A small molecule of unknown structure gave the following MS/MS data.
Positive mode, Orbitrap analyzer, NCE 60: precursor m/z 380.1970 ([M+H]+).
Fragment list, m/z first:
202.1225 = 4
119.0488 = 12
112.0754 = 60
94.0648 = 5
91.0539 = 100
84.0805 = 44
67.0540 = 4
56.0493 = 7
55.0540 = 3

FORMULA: C22H25N3O3
SMILES: C(NC(=O)C1CCN(C(=O)NC2COc3ccccc32)CC1)c1ccccc1
